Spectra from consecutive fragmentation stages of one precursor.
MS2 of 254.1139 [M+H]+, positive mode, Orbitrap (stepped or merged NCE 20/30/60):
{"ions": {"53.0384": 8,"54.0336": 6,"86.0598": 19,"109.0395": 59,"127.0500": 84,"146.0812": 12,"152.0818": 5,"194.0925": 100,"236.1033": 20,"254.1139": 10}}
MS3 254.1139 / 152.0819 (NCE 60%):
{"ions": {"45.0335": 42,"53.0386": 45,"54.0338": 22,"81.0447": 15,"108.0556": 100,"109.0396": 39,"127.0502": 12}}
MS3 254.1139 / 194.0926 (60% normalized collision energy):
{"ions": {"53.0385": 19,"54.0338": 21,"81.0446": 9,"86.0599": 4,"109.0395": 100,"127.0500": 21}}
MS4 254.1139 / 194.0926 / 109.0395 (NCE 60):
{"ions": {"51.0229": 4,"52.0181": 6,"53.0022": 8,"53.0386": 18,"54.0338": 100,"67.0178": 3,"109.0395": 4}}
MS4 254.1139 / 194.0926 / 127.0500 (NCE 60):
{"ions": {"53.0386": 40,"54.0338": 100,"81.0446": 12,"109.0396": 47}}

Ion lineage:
C11H16N3O4+, minus C4H6O3 gives C7H10N3O+
C11H16N3O4+, minus C2H4O2 gives C9H12N3O2+, minus C4H7NO gives C5H5N2O+
1. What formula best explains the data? C11H15N3O4
2. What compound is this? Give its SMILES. Cc1cn[nH]c1C(=O)N1CCOCC1CC(=O)O
